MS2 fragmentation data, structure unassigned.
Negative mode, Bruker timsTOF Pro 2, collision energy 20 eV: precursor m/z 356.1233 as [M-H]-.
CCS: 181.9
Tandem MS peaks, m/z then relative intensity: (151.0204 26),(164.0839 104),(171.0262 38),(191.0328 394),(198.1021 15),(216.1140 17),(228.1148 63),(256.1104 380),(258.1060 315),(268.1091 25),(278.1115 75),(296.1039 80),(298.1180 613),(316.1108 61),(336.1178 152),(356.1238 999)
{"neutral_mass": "357.1300", "precursor_ion": "C16H17F3N3O3-", "fragments": "336.1178 C16H16F2N3O3-, 316.1108 C16H15FN3O3-, 298.1180 C14H15F3N3O-, 296.1039 C16H14N3O3-, 278.1115 C14H14F2N3O-, 191.0328 C8H6F3O2-, 171.0262 C8H5F2O2-", "neutral_losses": "FH (hydrogen fluoride) to 336.1178", "formula": "C16H18F3N3O3", "rdbe": "8", "groups": "amide, benzene ring, pyrazole, trifluoromethyl", "smiles": "CC(C)c1cc(NC(=O)COc2ccccc2OCC(F)(F)F)[nH]n1"}
